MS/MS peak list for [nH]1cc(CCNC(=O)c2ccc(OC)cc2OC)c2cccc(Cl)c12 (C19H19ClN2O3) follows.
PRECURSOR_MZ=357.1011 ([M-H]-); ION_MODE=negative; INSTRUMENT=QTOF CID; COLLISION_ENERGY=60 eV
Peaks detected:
mz = [163.0272, 150.0137, 149.0240, 135.0082, 133.0199, 121.0283, 108.0216, 92.0266]
intensity = [110, 179, 999, 123, 125, 540, 100, 125]
CCS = 183.9
